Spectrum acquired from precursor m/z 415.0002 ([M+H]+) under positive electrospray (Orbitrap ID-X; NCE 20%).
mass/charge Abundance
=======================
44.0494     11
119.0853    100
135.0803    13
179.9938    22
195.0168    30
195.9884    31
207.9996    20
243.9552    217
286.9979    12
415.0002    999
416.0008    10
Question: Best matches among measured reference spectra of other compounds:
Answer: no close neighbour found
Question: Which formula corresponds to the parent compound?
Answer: C16H15ClN2O3S3
Question: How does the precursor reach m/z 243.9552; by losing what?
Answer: C8H10ClNO
Question: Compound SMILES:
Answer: CSc1nc2ccc(S(=O)(=O)NCCOc3ccc(Cl)cc3)cc2s1
Question: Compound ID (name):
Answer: N-[2-(4-chlorophenoxy)ethyl]-2-(methylsulfanyl)-1,3-benzothiazole-6-sulfonamide
